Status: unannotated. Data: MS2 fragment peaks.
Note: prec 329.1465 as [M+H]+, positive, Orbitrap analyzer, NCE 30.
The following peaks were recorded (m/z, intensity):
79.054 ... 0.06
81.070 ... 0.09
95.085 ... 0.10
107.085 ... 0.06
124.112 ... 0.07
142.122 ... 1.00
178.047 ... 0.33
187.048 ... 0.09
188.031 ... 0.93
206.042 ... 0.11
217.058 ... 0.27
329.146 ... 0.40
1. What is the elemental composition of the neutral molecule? C16H19F3N2O2
2. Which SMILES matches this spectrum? O=C(Cc1cc(C(F)(F)F)ccn1)N1CC(C2CCOCC2)C1
